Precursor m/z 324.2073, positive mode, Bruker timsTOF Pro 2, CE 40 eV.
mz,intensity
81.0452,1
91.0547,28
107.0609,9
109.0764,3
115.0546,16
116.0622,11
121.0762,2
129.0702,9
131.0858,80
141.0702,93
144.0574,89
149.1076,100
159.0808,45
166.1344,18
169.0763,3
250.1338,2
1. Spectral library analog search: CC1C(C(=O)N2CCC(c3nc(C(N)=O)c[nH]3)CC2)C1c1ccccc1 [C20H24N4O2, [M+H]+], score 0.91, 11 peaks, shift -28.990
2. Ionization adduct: [M+H]+
3. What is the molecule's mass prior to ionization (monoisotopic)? 323.1998
4. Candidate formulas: C12H27ClFN7 (-0.1 ppm), C20H25N3O (+0.8 ppm), C17H26FN3O2 (-2.7 ppm), C18H30NO2P (-4.3 ppm); 17 CHNOPSFCl formulas within 10 ppm
5. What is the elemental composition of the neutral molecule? C20H25N3O
6. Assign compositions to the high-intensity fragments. 166.1344 C9H16N3+, 159.0808 C11H11O+, 149.1076 C9H13N2+, 141.0702 C11H9+, 131.0858 C10H11+, 116.0622 C9H8+, 115.0546 C9H7+, 91.0547 C7H7+
7. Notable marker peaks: 91.0547 = benzyl/tropylium
8. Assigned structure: CC1C(C(=O)NC(c2ncccn2)C(C)(C)C)C1c1ccccc1
